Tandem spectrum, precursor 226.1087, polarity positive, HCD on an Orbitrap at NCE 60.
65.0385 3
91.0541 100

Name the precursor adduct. [M+H]+
What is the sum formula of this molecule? C12H11N5
Formula, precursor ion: C12H12N5+
For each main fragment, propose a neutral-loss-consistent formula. 91.0541 C7H7+
Functional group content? benzene ring; imidazole; pyrimidine
Which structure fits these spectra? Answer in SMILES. c1ccc(CNc2ncnc3nc[nH]c23)cc1
Identified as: 6-Benzylaminopurine
